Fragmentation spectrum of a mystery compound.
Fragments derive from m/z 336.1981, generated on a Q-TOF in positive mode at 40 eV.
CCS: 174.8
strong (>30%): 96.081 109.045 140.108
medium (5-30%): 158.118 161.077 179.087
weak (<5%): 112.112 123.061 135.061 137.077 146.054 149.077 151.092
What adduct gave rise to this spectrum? [M+H]+
Monoisotopic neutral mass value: 335.1897
Which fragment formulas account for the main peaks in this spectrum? 179.087 C11H12FO+; 161.077 C11H10F+; 158.118 C8H16NO2+; 146.054 C10H7F+; 140.108 C8H14NO+; 109.045 C7H6F+; 96.081 C6H10N+
Notable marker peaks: 109.045 = fluorobenzyl
Which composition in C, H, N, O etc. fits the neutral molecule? C19H26FNO3
Double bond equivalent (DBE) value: 7
Resolved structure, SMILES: CC(CC(=O)N1CCCC(CCC(=O)O)C1)Cc1cccc(F)c1
Exam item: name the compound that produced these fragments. 3-{1-[4-(3-fluorophenyl)-3-methylbutanoyl]piperidin-3-yl}propanoic acid
